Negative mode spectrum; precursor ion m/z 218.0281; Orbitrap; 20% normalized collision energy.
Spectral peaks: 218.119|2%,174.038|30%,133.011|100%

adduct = [M-H]-
formula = C11H9NO2S
fragments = 174.038 C10H8NS-
